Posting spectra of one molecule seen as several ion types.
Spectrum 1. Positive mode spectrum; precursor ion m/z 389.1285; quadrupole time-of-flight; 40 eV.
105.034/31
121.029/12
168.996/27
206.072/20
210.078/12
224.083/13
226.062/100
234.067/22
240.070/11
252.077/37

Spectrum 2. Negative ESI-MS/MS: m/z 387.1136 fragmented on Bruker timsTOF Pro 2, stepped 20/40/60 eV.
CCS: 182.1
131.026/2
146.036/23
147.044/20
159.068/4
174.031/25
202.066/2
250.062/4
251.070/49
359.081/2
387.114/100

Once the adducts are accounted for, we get 388.1212 from 389.1285 as [M+H]+, 388.1209 from 387.1136 as [M-H]-.
1. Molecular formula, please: C18H20N4O4S
2. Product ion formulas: from the [M-H]- precursor, 250.062 C14H8N3O2-; 174.031 C8H4N3O2-; 146.036 C7H4N3O-
3. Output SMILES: CCN(CC)S(=O)(=O)c1cccc(C(=O)Nc2ccc3[nH]c(=O)[nH]c3c2)c1
